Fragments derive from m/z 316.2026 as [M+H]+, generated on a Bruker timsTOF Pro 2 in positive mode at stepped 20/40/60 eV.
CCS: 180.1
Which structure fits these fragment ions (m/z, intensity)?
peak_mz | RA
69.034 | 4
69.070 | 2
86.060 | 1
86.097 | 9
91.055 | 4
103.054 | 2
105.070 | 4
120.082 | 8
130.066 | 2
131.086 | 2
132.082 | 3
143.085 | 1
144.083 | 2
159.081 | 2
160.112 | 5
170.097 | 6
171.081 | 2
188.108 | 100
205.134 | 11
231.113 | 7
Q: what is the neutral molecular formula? C18H25N3O2. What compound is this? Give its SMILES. O=C(NCC1CCC1)NC(CN1CCCC1=O)c1ccccc1.
